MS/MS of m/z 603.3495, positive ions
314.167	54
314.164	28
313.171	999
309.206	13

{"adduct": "[2M+Na]+", "formula": "C14H24F2N2O2", "rdbe": "3", "instrument": "Bruker timsTOF Pro 2", "collision_energy": "40 eV", "ccs": "241.9"}
